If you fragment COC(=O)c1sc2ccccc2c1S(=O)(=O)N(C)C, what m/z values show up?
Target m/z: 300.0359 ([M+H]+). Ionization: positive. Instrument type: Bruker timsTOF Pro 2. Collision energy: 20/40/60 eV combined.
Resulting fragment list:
(89.0387 0.29)
(120.0031 0.18)
(133.0111 0.23) [C8H5S+]
(146.0064 0.07)
(161.0062 0.11) [C9H5OS+]
(174.0015 0.12)
(175.9935 0.15) [C9H4O2S+]
(189.0247 0.14)
(224.9681 0.24) [C9H5O3S2+]
(254.9781 0.06) [C10H7O4S2+]
(268.0102 1.00) [C11H10NO3S2+]
(270.0066 0.11)
Collision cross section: 156.6
